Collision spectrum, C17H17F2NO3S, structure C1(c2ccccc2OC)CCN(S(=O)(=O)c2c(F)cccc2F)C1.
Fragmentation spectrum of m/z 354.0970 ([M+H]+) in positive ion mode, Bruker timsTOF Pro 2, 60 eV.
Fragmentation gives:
strong (>30%): 91.0547 113.0202 121.0655 129.0153 131.0495
medium (5-30%): 101.0205 141.0266 146.0731
Ion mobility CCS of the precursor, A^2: 168.6
